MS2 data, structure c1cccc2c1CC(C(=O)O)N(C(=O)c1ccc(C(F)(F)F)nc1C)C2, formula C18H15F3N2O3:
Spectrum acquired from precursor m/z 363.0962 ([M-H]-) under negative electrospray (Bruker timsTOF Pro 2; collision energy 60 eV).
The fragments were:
160.038 100 C7H5F3N-
68.997 20 CF3-
274.085 5
158.062 4
195.039 2
103.055 2 C8H7-
Ion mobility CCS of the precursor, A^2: 183.5
